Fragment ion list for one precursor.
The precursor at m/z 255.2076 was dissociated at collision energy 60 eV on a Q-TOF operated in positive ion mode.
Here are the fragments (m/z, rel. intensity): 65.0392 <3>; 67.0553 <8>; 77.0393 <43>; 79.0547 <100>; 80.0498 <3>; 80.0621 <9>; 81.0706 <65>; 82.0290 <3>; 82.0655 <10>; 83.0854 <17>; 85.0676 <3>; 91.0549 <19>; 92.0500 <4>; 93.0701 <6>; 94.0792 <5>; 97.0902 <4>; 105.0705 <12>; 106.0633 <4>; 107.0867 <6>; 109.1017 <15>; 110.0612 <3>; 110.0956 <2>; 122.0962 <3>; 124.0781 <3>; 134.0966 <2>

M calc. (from [M+H]+): 255.2076 - 1.0073 = 254.2003 Da
2 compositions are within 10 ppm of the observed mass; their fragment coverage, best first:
C14H26N2O2 +3.5 ppm, 75%
C7H23FN8O +9.6 ppm, 11%
C7H23FN8O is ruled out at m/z 109.1017, a fragment that C14H26N2O2 explains as C8H13+.
Top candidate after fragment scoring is C14H26N2O2 at +3.5 ppm with RDBE 3.
Product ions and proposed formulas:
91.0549 C7H7+, loss of C7H20N2O2
83.0854 C6H11+, loss of C8H16N2O2
81.0706 C6H9+, loss of C8H18N2O2
79.0547 C6H7+, loss of C8H20N2O2
77.0393 C6H5+, loss of C8H22N2O2
Matched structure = 3-[(2-methylcyclopropyl)methyl]-1-{[(2R,3R)-2-(propan-2-yl)oxolan-3-yl]methyl}urea, C14H26N2O2, CC(C)C1OCCC1CNC(=O)NCC1CC1C
